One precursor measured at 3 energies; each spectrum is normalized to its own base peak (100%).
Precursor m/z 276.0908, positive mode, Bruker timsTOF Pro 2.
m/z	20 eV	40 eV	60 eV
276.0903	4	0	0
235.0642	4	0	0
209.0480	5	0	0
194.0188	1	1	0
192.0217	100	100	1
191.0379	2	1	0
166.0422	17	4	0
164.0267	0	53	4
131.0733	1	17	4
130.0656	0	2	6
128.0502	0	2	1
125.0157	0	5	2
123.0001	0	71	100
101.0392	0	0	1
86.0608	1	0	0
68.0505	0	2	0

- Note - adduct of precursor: [M+H]+
- What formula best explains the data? C14H14ClN3O
- Identify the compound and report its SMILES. CC(CC#N)NC(=O)c1c(Cl)c2ccccc2n1C
